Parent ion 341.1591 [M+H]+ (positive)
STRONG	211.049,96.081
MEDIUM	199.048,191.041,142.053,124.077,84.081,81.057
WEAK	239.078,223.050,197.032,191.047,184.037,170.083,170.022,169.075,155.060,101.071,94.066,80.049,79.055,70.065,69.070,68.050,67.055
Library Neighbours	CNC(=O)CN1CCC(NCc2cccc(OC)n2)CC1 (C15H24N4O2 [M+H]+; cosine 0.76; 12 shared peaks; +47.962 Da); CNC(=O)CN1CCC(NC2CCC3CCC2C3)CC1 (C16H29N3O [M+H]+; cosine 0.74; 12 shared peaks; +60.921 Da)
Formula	C16H19F3N4O
Smiles	N(C)C(=O)CN1CCC(Nc2ccc(C#N)c(C(F)(F)F)c2)CC1
Instrument	Bruker timsTOF Pro 2
Collision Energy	60 eV
Ccs	189.6
